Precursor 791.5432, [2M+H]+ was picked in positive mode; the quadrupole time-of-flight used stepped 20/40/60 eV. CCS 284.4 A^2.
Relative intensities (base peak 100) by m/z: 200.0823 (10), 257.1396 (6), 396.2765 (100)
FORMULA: C23H33N5O
SMILES: N1(CC2CCCCC2)CCCN(C(=O)c2cccc(Nc3cnn(C)c3)c2)CC1
